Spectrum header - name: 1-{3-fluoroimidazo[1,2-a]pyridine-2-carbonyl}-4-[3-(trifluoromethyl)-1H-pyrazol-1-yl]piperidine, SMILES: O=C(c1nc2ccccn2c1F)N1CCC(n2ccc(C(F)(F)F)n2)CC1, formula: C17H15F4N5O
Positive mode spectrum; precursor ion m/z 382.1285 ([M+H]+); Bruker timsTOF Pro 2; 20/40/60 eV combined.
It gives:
big peaks (30-100%): [163.0315 [C8H4FN2O+], 382.1294 [C17H16F4N5O+]]
mid-size peaks (5-30%): [135.0363, 246.1049 [C13H13FN3O+], 362.1235 [C17H15F3N5O+]]
small peaks (0-5%): [181.0419]
Collision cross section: 172.8
